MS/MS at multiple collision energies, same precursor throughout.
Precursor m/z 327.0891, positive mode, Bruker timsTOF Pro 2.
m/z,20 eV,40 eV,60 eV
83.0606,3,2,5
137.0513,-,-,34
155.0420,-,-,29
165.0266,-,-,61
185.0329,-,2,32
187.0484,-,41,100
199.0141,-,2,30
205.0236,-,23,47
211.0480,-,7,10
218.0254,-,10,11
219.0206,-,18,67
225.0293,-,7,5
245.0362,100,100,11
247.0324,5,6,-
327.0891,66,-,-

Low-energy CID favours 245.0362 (C10H8F3N2S+), whereas high-energy CID favours 187.0484 (C8H6F3N2+).
Which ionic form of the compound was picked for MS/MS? [M+H]+
Formula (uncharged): C14H13F3N4S
SMILES: Cc1cc(C(F)(F)F)c(C#N)c(SCCn2ccnc2C)n1
